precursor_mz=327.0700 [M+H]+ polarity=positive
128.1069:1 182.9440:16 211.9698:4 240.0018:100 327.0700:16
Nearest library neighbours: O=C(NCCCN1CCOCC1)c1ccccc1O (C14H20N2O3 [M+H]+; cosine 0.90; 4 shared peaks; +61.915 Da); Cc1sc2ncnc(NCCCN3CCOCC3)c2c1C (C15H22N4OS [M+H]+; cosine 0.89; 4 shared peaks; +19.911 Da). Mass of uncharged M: 326.0630. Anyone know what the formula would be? C14H19BrN2O2. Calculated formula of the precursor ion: C14H20BrN2O2+. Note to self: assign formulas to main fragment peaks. 240.0018 C10H11BrNO+, 211.9698 C8H7BrNO+, 182.9440 C7H4BrO+. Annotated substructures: amide, tertiary amine, benzene ring, morpholine, aryl bromide. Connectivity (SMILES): O=C(NCCCN1CCOCC1)c1ccccc1Br. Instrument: Orbitrap ID-X. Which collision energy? NCE 30%.
